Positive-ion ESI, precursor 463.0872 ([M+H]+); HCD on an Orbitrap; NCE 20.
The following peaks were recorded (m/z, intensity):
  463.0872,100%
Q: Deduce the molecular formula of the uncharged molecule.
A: C22H19BrN6O
